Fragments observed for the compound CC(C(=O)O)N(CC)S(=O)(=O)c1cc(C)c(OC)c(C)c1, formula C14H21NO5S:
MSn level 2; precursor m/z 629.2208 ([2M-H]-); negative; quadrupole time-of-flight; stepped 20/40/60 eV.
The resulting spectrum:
mass=135.082, height=3 <C9H11O-> / mass=136.054, height=3 / mass=184.021, height=6
mass=199.044, height=62 <C9H11O3S-> / mass=242.086, height=23 <C11H16NO3S-> / mass=314.107, height=100 <C14H20NO5S->
Collision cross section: 234.3
